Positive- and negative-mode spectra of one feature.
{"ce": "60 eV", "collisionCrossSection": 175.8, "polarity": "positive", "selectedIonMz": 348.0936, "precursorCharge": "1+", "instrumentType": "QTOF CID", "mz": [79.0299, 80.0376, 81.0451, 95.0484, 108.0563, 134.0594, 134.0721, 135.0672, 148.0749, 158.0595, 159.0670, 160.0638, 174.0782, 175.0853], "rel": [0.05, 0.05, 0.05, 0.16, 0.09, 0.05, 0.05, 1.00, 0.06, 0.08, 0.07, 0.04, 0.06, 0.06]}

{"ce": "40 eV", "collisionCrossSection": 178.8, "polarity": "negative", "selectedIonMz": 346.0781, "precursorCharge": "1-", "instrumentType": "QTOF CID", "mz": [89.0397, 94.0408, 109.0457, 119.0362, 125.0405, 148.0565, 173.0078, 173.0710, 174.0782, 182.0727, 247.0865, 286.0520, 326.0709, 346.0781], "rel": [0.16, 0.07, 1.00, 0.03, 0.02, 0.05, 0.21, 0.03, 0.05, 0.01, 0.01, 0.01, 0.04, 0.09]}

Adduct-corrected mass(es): 347.0863 from 348.0936 as [M+H]+; 347.0854 from 346.0781 as [M-H]-.
Q: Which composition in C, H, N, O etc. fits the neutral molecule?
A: C15H14FN5O2S
Q: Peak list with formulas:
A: from the [M-H]- precursor, 174.0782 C8H8N5-, 173.0078 C7H6FO2S-, 109.0457 C7H6F-, 94.0408 C4H4N3-, 89.0397 C7H5-
Q: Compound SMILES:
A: c1(C)cc(NS(=O)(=O)c2c(C)cccc2F)n(-c2ncccn2)n1
